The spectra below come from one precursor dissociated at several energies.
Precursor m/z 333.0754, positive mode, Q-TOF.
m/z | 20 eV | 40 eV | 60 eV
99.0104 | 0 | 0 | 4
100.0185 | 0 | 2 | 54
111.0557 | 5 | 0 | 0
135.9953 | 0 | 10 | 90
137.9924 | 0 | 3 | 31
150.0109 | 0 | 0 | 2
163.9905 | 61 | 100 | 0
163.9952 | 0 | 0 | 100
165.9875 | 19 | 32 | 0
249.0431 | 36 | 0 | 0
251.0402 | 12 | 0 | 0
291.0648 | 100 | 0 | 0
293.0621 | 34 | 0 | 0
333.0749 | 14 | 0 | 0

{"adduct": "[M+H]+", "fragments": "291.0648 C13H12ClN4O2+, 249.0431 C12H10ClN2O2+, 163.9905 C8H3ClNO+, 135.9953 C7H3ClN+, 100.0185 C7H2N+", "formula": "C15H13ClN4O3", "smiles": "Cc1nc(C2CN(C(=O)c3cc(C#N)ccc3Cl)CCO2)no1", "name": "4-chloro-3-[2-(5-methyl-1,2,4-oxadiazol-3-yl)morpholine-4-carbonyl]benzonitrile"}
